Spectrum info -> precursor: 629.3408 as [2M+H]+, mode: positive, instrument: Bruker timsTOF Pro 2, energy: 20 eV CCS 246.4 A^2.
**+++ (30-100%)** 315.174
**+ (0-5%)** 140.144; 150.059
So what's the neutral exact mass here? 314.1664. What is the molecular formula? C15H26N2O3S. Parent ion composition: C30H53N4O6S2+. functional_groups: sulfone; urea. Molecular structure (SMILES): O=C(NCC1CCCS1(=O)=O)NC1CC1C1CCCCC1.
